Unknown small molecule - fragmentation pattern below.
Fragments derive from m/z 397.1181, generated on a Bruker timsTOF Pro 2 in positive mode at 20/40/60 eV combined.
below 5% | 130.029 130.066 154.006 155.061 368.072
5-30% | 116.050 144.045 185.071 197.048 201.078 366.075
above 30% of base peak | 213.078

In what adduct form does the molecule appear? [M+H]+. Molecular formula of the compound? C19H17ClN6O2. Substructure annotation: amide, aniline nitrogen, benzene ring, pyrimidine, aryl chloride. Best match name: 2-chloro-N-methyl-4-[({4-methyl-5-oxo-4H,5H-[1,2,4]triazolo[4,3-a]quinazolin-1-yl}methyl)amino]benzamide. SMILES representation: CNC(=O)c1ccc(NCc2nnc3n(C)c(=O)c4ccccc4n23)cc1Cl.
